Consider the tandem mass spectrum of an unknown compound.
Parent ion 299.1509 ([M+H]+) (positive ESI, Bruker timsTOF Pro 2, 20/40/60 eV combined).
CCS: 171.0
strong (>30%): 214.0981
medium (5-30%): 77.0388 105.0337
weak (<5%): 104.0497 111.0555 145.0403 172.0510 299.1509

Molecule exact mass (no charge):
298.1430
Precursor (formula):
C16H19N4O2+
What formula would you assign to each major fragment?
214.0981 C12H12N3O+; 172.0510 C9H6N3O+; 111.0555 C5H7N2O+; 105.0337 C7H5O+; 77.0388 C6H5+
Composition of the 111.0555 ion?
C5H7N2O+
What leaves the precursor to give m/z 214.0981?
C4H7NO
Key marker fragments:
77.0388 = phenyl
Based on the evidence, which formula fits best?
C16H18N4O2
Rings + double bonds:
10
Functional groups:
amide, aniline nitrogen, benzene ring, pyrrolidine
Compound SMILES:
O=C(NC1CC1)C1CCCN1c1noc(-c2ccccc2)n1
